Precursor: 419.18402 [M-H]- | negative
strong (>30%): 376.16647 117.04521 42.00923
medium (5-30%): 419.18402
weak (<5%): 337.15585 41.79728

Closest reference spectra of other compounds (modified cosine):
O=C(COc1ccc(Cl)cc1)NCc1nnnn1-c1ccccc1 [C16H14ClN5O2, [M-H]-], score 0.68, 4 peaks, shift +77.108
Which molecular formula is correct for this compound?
C22H24N6O3
Inferred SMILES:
COc1ccc(C2C(C(=O)NCc3nnnn3-c3ccccc3)CCC(=O)N2C)cc1
Instrument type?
Orbitrap ID-X
CE:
NCE 20
